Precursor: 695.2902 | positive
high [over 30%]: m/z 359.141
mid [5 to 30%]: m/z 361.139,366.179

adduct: [2M+Na]+
formula: C17H24N2O3S
instrument: Bruker timsTOF Pro 2
collision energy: 20 eV
ccs: 257.1
